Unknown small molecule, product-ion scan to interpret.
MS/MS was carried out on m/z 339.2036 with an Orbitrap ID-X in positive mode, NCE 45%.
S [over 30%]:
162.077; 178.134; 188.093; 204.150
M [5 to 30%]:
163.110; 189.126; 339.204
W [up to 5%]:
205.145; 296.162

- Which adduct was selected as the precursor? [M+H]+
- What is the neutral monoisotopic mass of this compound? 338.1967
- What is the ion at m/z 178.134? C10H16N3+
- Neutral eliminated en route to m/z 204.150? C5H5N5
- Molecular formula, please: C17H22N8
- rdbe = 11
- Which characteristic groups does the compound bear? aniline nitrogen, piperazine, pyrazole, pyrimidine
- Propose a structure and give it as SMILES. N1(c2ncnc3[nH]ncc23)CCN(c2ccc(C(C)(C)C)nn2)CC1
